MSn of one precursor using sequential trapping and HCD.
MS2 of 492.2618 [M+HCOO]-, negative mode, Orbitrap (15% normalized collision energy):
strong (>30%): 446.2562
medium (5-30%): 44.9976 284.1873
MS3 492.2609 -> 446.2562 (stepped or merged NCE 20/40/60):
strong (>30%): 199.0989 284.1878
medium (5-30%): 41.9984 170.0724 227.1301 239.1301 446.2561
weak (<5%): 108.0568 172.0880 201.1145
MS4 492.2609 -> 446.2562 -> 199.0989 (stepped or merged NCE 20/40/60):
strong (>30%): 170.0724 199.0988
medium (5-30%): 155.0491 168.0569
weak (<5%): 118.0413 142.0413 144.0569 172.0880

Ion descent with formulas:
C27H34N5O4- -(CH2O2)-> C26H32N5O2- -(C15H21NO2)-> C11H11N4-
So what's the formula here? C26H33N5O2
Class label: Benzene and substituted derivatives
Propose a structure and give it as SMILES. c1cc(CC(=O)N2CCC3(CC2)Nc2cccnc2N=C3NC2CCCC2)ccc1OCC
So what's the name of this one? 1-[3'-(CYCLOPENTYLAMINO)-1'H-SPIRO[PIPERIDINE-4,2'-PYRIDO[2,3-B]PYRAZIN]-1-YL]-2-(4-ETHOXYPHENYL)ETHAN-1-ONE
